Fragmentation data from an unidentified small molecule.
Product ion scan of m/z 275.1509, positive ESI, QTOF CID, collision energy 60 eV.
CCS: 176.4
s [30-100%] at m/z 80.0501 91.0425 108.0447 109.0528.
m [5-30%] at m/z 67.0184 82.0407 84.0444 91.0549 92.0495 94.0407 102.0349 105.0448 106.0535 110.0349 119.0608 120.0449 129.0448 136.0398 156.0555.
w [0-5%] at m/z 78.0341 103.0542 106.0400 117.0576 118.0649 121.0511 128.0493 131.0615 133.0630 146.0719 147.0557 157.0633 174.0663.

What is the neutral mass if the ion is [M+H]+? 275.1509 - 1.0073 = 274.1436 Da.
Within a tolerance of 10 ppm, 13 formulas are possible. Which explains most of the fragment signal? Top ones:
C11H19FN4O3 -1.8 ppm, 74%
C14H18N4O2 +2.4 ppm, 100%
C9H19ClN8 +5.5 ppm, 74%
Note: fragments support C14H18N4O2 best. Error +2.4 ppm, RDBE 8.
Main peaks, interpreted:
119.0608 C7H7N2+, loss of C7H12N2O2
108.0447 C6H6NO+, loss of C8H13N3O
92.0495 C6H6N+, loss of C8H13N3O2
91.0425 C6H5N+, loss of C8H14N3O2
80.0501 C5H6N+, loss of C9H13N3O2
Portions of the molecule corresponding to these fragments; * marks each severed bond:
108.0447 *c1cc(C)nc(O)c1
92.0495 *c1cc(*)nc(C)c1
91.0425 *c1cc(*)nc(C)c1
Our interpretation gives N-(1-tert-butyl-1H-pyrazol-4-yl)-2-hydroxy-6-methylpyridine-4-carboxamide (C14H18N4O2): Cc1cc(C(=O)Nc2cnn(C(C)(C)C)c2)cc(O)n1
